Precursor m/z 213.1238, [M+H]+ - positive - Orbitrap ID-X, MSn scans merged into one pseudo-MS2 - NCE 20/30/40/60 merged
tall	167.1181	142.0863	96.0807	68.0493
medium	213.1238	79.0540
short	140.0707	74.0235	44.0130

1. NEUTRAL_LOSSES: CH2O2 (formic acid (or H2O + CO)) to 167.1181
2. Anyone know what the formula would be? C10H16N2O3
3. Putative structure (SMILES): CCNC(=O)N1C2CCC(C2)C1C(=O)O
